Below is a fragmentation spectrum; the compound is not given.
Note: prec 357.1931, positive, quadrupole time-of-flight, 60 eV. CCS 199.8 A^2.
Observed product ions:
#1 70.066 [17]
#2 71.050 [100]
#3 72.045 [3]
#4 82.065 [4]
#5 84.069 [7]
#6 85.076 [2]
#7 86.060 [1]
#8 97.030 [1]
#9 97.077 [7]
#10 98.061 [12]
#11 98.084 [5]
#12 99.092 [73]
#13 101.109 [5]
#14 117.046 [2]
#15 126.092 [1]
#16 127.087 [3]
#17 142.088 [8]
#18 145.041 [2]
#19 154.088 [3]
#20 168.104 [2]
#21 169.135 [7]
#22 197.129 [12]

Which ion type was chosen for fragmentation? [M+H]+. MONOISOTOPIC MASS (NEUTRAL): 356.1848. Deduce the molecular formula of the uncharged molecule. C19H24N4O3. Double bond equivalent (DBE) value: 10. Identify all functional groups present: amide; tertiary amine; nitrile; benzene ring; piperazine. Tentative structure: N1(C(=O)C2CCCO2)CCN(CCC(=O)Nc2ccc(C#N)cc2)CC1.
